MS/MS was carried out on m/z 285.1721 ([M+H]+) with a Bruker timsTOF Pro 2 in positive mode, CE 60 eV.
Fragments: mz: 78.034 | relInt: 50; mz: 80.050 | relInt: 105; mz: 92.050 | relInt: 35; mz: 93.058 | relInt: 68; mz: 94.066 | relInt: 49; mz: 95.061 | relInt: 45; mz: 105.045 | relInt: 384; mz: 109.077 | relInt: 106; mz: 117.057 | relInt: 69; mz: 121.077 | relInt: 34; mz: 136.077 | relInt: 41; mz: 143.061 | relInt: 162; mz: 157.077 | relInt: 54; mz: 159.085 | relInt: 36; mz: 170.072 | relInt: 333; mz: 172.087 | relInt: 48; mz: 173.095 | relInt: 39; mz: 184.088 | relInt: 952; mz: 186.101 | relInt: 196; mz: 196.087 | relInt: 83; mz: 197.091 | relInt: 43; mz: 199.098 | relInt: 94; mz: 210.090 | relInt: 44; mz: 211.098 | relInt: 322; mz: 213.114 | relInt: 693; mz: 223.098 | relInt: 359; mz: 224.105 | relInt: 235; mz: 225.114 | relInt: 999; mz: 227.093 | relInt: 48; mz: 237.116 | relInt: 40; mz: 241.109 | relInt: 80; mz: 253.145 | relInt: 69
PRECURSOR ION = C16H21N4O+
FORMULA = C16H20N4O
RDBE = 9
GROUPS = methoxy; aniline nitrogen; pyridine; pyrrolidine; pyrimidine
SMILES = COC1CCN(c2nc(-c3ccncc3)nc(C)c2C)C1
